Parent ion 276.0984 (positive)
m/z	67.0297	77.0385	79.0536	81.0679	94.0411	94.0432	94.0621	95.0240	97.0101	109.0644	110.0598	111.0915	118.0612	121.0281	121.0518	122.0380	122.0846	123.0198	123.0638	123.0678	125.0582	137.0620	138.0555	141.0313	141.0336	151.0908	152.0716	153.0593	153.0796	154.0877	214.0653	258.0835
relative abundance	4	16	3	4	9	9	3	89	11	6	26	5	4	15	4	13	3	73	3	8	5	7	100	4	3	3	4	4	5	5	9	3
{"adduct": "[M+H]+", "formula": "C13H13N3O4", "diagnostic_ions": "77.0385 = phenyl", "smiles": "COc1ccc(NC(=O)c2ccc(=O)[nH]n2)cc1OC", "name": "N-(3,4-dimethoxyphenyl)-6-oxo-1,6-dihydropyridazine-3-carboxamide", "instrument": "Bruker timsTOF Pro 2", "collision_energy": "40 eV", "ccs": "164.2"}
